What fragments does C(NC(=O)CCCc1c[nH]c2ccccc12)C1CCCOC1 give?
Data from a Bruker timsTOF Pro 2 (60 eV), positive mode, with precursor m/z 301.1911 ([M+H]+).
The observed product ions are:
77.0392 33 C6H5+
81.0704 24 C6H9+
91.0547 30
103.0549 67
115.0553 69 C9H7+
127.0550 50 C10H7+
128.0524 43
130.0657 999 C9H8N+
141.0706 21 C11H9+
143.0739 240 C10H9N+
144.0815 341 C10H10N+
156.0817 29 C11H10N+
158.0973 53 C11H12N+
167.0736 188 C12H9N+
168.0818 156 C12H10N+
186.0924 29 C12H12NO+
